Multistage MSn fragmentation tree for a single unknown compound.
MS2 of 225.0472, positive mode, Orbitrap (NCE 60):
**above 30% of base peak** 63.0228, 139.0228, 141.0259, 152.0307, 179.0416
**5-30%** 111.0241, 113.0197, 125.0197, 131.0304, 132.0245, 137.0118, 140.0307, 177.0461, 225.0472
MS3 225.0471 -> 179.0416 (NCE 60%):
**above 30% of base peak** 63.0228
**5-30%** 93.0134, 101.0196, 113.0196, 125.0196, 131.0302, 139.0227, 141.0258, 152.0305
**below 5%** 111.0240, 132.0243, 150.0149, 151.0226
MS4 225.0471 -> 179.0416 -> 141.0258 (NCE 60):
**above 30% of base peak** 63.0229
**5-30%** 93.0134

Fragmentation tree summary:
C10H7F2N2O2+ -(CH2O2)-> C9H5F2N2+ -(C3H2)-> C6H3F2N2+
Q: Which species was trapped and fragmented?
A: [M+H]+
Q: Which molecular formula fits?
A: C10H6F2N2O2
Q: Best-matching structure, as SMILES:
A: O=C(O)c1ccn(-c2c(F)cccc2F)n1
Q: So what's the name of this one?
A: 1-(2,6-difluorophenyl)-1H-pyrazole-3-carboxylic acid
